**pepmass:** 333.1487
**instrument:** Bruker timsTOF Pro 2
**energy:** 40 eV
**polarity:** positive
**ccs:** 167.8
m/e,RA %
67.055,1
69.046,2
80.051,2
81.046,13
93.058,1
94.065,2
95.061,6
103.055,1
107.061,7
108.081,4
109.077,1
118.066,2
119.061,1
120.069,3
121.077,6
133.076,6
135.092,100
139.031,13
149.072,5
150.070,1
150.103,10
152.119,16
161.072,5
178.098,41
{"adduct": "[M+H]+", "neutral_mass": "332.1404", "precursor_ion": "C17H22ClN4O+", "fragments": "178.098 C9H12N3O+, 152.119 C8H14N3+, 150.103 C8H12N3+, 139.031 C8H8Cl+, 135.092 C8H11N2+, 121.077 C7H9N2+, 107.061 C6H7N2+, 81.046 C4H5N2+", "formula": "C17H21ClN4O", "rdbe": "9", "groups": "urea; benzene ring; piperidine; pyrazole; aryl chloride", "smiles": "Cc1ccc(Cl)cc1CNC(=O)N1CCC(c2ccn[nH]2)CC1"}
